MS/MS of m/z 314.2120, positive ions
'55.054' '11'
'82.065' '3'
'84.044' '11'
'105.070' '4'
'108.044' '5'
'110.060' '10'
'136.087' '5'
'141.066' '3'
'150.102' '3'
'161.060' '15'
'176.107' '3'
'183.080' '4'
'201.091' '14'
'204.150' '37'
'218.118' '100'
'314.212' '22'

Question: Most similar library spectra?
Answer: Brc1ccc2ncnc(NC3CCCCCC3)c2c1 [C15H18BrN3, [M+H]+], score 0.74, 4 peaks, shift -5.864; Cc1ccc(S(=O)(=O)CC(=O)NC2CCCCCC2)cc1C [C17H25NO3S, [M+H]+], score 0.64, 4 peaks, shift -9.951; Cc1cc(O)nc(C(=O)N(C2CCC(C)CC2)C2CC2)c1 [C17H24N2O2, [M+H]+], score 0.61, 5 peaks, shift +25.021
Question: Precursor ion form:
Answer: [M+H]+
Question: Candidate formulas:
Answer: C20H27NO2 (+1.7 ppm), C17H28FNO3 (-1.9 ppm), C10H28FN7OS (-4.1 ppm); 9 CHNOPSFCl formulas within 5 ppm
Question: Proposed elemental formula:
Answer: C20H27NO2
Question: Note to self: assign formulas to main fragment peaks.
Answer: 218.118 C13H16NO2+; 201.091 C13H13O2+; 161.060 C10H9O2+
Question: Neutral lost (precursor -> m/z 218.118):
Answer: C7H12
Question: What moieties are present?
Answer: ketone; methoxy; benzene ring
Question: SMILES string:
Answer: c1(OC)ccc(C2CC(=O)C=C(NC3CCCCCC3)C2)cc1
Question: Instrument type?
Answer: Orbitrap ID-X
Question: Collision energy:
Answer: 45% (normalized)
